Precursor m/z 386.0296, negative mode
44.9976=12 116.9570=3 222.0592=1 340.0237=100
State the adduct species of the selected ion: [M+HCOO]-. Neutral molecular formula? C15H16ClNO2S2. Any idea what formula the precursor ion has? C16H17ClNO4S2-. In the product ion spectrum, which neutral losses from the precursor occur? CH2O2 (formic acid from the adduct) to 340.0237. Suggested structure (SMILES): C(NC(=O)c1ccc(Cl)s1)C1(c2ccsc2)CCOCC1. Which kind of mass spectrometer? Orbitrap ID-X. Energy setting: NCE 15.
